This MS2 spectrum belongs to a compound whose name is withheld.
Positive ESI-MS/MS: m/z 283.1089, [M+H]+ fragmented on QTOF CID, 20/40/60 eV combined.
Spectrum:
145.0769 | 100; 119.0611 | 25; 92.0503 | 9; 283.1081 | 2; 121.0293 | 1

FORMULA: C16H14N2O3
SMILES: Cc1cccn2cc(COC(=O)c3ccc(O)cc3)nc12
